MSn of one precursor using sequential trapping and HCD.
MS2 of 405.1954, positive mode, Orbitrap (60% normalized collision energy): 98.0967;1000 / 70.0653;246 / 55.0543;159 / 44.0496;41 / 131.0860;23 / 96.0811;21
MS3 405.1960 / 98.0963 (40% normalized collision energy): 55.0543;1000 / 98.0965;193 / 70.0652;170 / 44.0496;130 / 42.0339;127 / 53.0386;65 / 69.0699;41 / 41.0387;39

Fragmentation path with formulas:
C20H29N4O3S+, minus C14H17N3O3S gives C6H12N+
{"adduct": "[M+H]+", "formula": "C20H28N4O3S", "smiles": "CN1CCC(Oc2ccc(CNS(=O)(=O)c3cn4c(n3)CCCC4)cc2)CC1"}
